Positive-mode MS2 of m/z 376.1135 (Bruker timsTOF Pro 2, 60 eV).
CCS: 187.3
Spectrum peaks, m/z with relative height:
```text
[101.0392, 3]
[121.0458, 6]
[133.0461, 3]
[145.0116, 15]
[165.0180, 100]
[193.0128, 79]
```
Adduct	[M+H]+
Precursor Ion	C18H19FN3O3S+
Fragments	193.0128 C10H6FOS+; 165.0180 C9H6FS+
Formula	C18H18FN3O3S
Rdbe	11
Smiles	COC1CC(c2nnc(C)o2)N(C(=O)c2sc3ccc(F)cc3c2C)C1
